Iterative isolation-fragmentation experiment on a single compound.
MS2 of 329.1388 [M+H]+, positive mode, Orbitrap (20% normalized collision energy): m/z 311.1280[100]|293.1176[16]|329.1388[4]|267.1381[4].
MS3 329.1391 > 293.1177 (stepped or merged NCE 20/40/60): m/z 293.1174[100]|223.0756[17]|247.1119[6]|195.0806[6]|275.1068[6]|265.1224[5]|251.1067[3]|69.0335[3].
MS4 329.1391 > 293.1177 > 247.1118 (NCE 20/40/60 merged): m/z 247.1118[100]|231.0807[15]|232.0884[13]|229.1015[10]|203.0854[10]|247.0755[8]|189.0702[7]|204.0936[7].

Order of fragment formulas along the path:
C19H21O5+ -(H4O2)-> C19H17O3+ -(CH2O2)-> C18H15O+
1. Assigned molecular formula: C19H20O5
2. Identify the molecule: Panglimycin C
3. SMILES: CC1CC(=O)C2=C(CCC3(O)C2C(=O)c2cccc(O)c2C3O)C1
